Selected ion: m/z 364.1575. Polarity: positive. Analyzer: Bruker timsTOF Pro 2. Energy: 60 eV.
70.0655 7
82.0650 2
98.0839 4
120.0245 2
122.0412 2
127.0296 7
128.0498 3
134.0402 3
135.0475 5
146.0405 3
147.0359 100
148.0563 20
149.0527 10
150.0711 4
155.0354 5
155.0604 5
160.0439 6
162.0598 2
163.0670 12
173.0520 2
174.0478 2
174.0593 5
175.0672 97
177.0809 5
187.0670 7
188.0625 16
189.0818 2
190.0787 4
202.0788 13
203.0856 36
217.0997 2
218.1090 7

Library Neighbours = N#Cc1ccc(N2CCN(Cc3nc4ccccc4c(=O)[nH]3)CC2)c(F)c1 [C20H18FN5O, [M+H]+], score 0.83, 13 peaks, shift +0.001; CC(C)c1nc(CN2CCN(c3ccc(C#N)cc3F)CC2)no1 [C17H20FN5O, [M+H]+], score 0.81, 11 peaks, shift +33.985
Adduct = [M+H]+
Candidate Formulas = C20H18FN5O (+1.9 ppm), C20H26FNS2 (+3.2 ppm), C15H21N7O2S (+6.8 ppm); 70 CHNOPSFCl formulas within 10 ppm
Formula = C20H18FN5O
Fragments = 202.0788 C11H9FN3+; 188.0625 C10H7FN3+; 175.0672 C10H8FN2+; 163.0670 C9H8FN2+; 149.0527 C8H6FN2+; 148.0563 C9H7FN+; 147.0359 C8H4FN2+; 127.0296 C8H3N2+
Smiles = N#Cc1c(F)cccc1N1CCN(Cc2nc3ccccc3c(=O)[nH]2)CC1
